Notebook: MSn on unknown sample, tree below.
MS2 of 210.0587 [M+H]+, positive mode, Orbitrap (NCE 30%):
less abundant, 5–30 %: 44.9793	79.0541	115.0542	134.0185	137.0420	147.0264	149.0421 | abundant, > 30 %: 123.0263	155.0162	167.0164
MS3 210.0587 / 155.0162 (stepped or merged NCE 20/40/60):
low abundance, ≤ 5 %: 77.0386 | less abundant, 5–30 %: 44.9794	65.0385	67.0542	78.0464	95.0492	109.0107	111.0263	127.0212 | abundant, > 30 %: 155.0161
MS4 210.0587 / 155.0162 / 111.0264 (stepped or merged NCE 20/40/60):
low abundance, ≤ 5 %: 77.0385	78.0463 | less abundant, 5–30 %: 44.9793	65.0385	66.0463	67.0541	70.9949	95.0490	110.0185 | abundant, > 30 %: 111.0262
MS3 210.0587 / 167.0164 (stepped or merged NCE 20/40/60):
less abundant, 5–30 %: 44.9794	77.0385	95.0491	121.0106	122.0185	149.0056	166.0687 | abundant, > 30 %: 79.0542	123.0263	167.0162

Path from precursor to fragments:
C10H12NO2S+, minus C3H5N gives C7H7O2S+, minus CO2 gives C6H7S+
C10H12NO2S+, minus C2H5N gives C8H7O2S+
{"formula": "C10H11NO2S", "smiles": "O=C(O)c1cc2c(s1)CN(C1CC1)C2"}
